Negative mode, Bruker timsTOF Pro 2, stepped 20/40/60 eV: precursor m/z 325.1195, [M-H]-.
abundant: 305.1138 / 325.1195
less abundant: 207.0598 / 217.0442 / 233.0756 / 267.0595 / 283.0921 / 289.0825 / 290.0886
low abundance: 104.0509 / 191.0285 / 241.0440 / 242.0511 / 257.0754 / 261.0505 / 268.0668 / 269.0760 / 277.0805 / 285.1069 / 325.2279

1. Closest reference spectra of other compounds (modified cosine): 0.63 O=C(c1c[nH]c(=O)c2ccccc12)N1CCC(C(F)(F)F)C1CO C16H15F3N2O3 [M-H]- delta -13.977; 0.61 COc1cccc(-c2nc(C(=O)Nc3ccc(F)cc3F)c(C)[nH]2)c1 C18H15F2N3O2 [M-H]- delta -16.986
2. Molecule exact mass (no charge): 326.1264
3. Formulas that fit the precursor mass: C16H20F2N2OS (+1.0 ppm), C12H19N6O3P (+3.5 ppm), C10H23ClN6O2S (-7.3 ppm), C14H14N8O2 (+8.6 ppm); 58 CHNOPSFCl formulas within 10 ppm
4. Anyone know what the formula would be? C16H20F2N2OS
5. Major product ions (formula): 305.1138 C16H18FN2OS-, 290.0886 C15H15FN2OS-, 289.0825 C15H14FN2OS-, 233.0756 C12H13N2OS-, 217.0442 C11H9N2OS-
6. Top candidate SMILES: CC(C)(C)c1cc2c(=O)[nH]c(C3CCCC(F)(F)C3)nc2s1
